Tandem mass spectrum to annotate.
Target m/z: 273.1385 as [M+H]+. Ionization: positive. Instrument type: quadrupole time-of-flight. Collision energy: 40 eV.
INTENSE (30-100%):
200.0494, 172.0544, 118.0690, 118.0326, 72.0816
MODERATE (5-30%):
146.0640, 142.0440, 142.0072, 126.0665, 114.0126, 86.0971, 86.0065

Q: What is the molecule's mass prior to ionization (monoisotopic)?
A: 272.1307
Q: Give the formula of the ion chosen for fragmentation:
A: C11H21N4O2S+
Q: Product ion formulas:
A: 200.0494 C7H10N3O2S+, 172.0544 C6H10N3OS+, 118.0326 C4H8NOS+
Q: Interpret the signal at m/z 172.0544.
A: C6H10N3OS+
Q: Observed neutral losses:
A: C4H11N (diethylamine) to 200.0494
Q: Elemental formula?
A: C11H20N4O2S
Q: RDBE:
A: 4
Q: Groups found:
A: amide; methoxy; thioether
Q: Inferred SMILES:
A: CCN(CC)C(=O)CSc1nncn1CCOC
